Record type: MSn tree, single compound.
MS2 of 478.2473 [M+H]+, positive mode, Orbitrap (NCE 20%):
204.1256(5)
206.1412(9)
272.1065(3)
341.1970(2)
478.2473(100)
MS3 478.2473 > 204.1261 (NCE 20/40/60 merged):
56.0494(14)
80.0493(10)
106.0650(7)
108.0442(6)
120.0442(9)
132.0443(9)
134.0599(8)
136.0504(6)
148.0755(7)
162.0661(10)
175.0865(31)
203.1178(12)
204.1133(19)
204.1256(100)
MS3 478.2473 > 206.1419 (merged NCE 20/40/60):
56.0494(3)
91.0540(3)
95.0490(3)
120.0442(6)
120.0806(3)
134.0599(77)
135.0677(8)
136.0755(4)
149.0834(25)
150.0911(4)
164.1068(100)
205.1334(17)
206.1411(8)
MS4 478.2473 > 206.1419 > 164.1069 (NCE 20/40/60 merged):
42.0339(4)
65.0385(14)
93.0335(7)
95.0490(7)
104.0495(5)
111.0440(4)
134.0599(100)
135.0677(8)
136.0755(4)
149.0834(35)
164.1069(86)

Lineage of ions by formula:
C23H36N5O4S+ -(C11H20N3O3S)-> C12H16N2O+
C23H36N5O4S+ -(C11H18N3O3S)-> C12H18N2O+ -(C2H4N)-> C10H14NO+
Write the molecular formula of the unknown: C23H35N5O4S. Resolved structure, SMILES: CCCCNC(=O)c1cn(CCC)nc1S(=O)(=O)N1CCN(c2ccccc2OCC)CC1.
